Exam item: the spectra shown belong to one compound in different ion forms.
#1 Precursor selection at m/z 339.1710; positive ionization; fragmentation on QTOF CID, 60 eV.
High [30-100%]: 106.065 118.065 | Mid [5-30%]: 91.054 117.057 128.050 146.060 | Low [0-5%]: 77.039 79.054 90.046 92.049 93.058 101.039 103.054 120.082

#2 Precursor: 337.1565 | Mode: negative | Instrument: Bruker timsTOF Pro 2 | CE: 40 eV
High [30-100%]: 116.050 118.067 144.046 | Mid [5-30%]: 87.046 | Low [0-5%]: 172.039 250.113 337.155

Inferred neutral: 338.1637 from 339.1710 as [M+H]+, 338.1638 from 337.1565 as [M-H]-
Suggest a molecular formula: C20H22N2O3
Base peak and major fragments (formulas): from the [M+H]+ precursor, 146.060 C9H8NO+; 118.065 C8H8N+; 117.057 C8H7N+; 106.065 C7H8N+; 91.054 C7H7+
Q: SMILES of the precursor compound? c1ncccc1C1CC1C(=O)Nc1ccc(CCC(=O)OCC)cc1
